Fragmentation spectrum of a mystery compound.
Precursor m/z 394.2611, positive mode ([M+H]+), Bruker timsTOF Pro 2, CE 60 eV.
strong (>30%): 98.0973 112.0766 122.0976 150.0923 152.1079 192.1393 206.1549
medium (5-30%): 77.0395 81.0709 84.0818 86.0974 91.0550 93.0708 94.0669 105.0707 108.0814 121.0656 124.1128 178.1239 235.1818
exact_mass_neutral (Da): 393.2529. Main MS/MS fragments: 206.1549 C13H20NO+, 152.1079 C9H14NO+, 150.0923 C9H12NO+, 122.0976 C8H12N+, 112.0766 C6H10NO+. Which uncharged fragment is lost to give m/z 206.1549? C10H12N4. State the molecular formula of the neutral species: C23H31N5O. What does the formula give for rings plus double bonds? 11. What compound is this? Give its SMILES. C1CCCCN1C(=O)C1CC12CCN(Cc1nnc(-c3ccccc3)n1C)CC2. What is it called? 6-[(4-methyl-5-phenyl-4H-1,2,4-triazol-3-yl)methyl]-1-(piperidine-1-carbonyl)-6-azaspiro[2.5]octane.
